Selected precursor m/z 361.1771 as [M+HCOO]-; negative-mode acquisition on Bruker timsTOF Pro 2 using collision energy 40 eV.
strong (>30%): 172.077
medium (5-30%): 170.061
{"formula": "C18H24N2O3", "fragments": "172.077 C11H10NO-; 170.061 C11H8NO-", "smiles": "C(C)(C)Oc1ccc2ccccc2c1CNC(=O)NCC(C)O"}
